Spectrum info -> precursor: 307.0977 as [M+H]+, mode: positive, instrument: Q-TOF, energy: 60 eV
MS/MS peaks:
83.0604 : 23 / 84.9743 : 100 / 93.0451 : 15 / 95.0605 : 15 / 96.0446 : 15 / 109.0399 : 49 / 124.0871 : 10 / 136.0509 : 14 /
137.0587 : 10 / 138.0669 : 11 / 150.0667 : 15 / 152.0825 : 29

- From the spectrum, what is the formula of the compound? C12H14N6O2S
- Proposed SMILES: COc1ccnc(N2CCN(C(=O)c3csnn3)CC2)n1
